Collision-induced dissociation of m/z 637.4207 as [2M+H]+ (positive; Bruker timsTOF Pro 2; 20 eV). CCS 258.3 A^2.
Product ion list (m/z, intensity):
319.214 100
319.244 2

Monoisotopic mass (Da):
318.2056
Suggest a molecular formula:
C17H26N4O2
